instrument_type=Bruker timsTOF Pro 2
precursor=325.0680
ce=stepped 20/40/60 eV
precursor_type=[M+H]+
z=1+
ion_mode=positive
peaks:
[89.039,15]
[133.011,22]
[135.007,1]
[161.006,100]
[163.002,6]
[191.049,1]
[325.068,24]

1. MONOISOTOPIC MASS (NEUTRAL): 324.0602
2. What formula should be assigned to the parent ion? C14H17N2O3S2+
3. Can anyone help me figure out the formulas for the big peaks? 161.006 C9H5OS+; 133.011 C8H5S+
4. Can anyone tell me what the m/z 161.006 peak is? C9H5OS+
5. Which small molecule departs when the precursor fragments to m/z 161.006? C5H12N2O2S
6. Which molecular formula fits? C14H16N2O3S2
7. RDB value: 8
8. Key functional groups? amide; sulfonamide; benzene ring; pyrrolidine; thiophene
9. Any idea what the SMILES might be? NS(=O)(=O)CC1CCN(C(=O)c2cc3ccccc3s2)C1
